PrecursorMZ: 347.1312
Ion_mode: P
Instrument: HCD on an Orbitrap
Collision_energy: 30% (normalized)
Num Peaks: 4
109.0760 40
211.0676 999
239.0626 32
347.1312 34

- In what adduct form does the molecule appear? [M+H]+
- Exact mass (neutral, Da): 346.1241
- Possible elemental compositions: C17H16F2N4O2 (-0.6 ppm), C12H28ClN2O3PS (-2.2 ppm), C16H20F2O6 (+3.3 ppm), C20H23FS2 (+4.1 ppm), C21H24Cl2 (-4.6 ppm); 42 CHNOPSFCl formulas within 5 ppm
- Give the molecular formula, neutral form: C17H16F2N4O2
- Assign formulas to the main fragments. 239.0626 C11H9F2N2O2+; 211.0676 C10H9F2N2O+; 109.0760 C6H9N2+
- Structure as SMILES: C1CN(c2ccc(F)c(F)c2)C(=O)N1CC(=O)Nc1cc(C)ccn1
